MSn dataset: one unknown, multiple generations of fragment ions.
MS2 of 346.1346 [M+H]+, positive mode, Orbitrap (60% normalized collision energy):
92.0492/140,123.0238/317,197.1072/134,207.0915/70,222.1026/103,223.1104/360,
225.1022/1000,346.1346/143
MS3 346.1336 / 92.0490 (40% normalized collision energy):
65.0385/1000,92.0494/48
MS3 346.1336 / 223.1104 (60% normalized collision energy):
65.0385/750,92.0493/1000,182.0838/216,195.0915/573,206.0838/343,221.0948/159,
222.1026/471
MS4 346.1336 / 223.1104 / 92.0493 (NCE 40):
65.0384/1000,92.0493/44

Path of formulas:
C21H17FN3O+, minus C15H11FN2O gives C6H6N+
C21H17FN3O+, minus C7H4FO gives C14H13N3+, minus C8H7N2 gives C6H6N+
Question: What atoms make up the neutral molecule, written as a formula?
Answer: C21H16FN3O
Question: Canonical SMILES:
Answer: Cc1cc(-c2nc3ccccc3[nH]2)ccc1NC(=O)c1ccccc1F
